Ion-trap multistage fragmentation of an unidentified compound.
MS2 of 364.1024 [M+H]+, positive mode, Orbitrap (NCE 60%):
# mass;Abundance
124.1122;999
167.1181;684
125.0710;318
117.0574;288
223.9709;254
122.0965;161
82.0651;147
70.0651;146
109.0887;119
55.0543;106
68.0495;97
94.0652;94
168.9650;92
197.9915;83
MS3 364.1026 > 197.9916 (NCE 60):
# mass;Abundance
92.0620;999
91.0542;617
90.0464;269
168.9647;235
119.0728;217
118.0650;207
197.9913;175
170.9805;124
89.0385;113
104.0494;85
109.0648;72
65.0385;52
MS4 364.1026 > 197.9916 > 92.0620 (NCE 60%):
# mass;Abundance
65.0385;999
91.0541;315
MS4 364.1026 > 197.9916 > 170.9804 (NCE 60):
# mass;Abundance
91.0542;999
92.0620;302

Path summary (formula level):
C17H23BrN3O+ -(C9H14N2O)-> C8H9BrN+ -(CHBrN)-> C7H8+
C17H23BrN3O+ -(C9H14N2O)-> C8H9BrN+ -(CHN)-> C7H8Br+
FORMULA: C17H22BrN3O
SMILES: CC1CN(C2CC2)CC1NC(=O)N1Cc2ccc(Br)cc2C1
NAME: 5-bromo-N-(1-cyclopropyl-4-methylpyrrolidin-3-yl)-2,3-dihydro-1H-isoindole-2-carboxamide
